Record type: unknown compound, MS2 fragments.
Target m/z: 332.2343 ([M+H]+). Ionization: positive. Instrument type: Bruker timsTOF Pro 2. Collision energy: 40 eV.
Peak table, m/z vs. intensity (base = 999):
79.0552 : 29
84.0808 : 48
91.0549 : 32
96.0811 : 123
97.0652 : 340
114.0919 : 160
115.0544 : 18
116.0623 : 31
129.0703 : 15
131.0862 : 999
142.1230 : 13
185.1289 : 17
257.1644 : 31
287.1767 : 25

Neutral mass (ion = [M+H]+): 332.2343 - 1.0073 = 331.2270 Da.
My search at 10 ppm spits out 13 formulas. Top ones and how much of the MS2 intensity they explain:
C16H30FN3O3 -0.3 ppm, 39%
C17H34NO3P -1.8 ppm, 38%
C19H29N3O2 +3.2 ppm, 97%
C12H26FN9O +7.8 ppm, 41%
C24H29N -9.0 ppm, 67%
The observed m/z 97.0652 matches C6H9O+, which is contained in C19H29N3O2 and absent from C24H29N.
The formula C19H29N3O2 best accounts for the observed fragments, at +3.2 ppm and RDBE 7.
Peak-by-peak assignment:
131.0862 C10H11+, loss of C9H19N3O2
114.0919 C6H12NO+, loss of C13H18N2O
97.0652 C6H9O+, loss of C13H21N3O
96.0811 C6H10N+, loss of C13H20N2O2
84.0808 C5H10N+, loss of C14H20N2O2
The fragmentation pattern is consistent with CN(C)C1(CNC(=O)NCc2ccc3c(c2)CCC3)CCOCC1, formula C19H29N3O2.
